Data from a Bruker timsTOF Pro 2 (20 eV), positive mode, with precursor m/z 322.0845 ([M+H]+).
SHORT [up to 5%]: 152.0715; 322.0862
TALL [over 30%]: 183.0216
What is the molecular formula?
C16H16ClNO4
Identify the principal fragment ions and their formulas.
183.0216 C9H8ClO2+; 152.0715 C8H10NO2+
Inferred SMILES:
O=C1CC2(CCC2)C(=O)N1Cc1cc2c(cc1Cl)OCCO2
